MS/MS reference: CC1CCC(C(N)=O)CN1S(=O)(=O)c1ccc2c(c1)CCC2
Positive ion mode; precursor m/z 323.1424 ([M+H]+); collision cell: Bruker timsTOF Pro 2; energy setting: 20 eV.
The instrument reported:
S [30-100%]	306.116 [C16H20NO3S+], 278.122 [C15H20NO2S+]
M [5-30%]	323.143 [C16H23N2O3S+], 280.119, 181.032 [C9H9O2S+]
W [0-5%]	308.117 [C15H20N2O3S+], 224.075 [C11H14NO2S+], 210.059 [C10H12NO2S+]
